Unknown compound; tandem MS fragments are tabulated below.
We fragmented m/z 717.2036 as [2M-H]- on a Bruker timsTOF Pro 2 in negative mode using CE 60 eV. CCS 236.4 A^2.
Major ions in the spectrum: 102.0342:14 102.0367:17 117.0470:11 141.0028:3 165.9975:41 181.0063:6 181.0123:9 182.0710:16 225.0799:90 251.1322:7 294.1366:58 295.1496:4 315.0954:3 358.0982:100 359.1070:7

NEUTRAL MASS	359.1052
PRECURSOR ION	C32H33N10O6S2-
FRAGMENTS	358.0982 C16H16N5O3S-, 102.0367 C4H8NS-, 102.0342 C7H4N-
FORMULA	C16H17N5O3S
RDBE	11
GROUPS	amide, nitrile, sulfonamide, benzene ring, piperidine, pyrazole
SMILES	c1cccc(S(=O)(=O)N2CCCC(c3cc(C(N)=O)[nH]n3)C2)c1C#N
